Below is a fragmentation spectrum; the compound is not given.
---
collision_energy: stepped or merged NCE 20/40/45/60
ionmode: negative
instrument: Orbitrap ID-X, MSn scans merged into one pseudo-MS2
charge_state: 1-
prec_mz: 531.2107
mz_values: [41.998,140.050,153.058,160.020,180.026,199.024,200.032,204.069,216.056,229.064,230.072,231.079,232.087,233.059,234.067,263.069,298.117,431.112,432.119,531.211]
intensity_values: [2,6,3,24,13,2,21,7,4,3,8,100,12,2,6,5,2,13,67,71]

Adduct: [M-H]-
Formula: C29H27F3N6O
Smiles: c1c(NC(=O)c2ccc(C)c(C#Cc3cnc4cccnn34)c2)ccc(CN2CCN(C)CC2)c1C(F)(F)F
Name: Ponatinib
